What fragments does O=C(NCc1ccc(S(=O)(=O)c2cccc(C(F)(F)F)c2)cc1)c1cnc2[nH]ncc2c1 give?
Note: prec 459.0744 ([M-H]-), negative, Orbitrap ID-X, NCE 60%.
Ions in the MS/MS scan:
**ABUNDANT [above 30% of base peak]** 44.998, 118.041 [C6H4N3-], 208.988
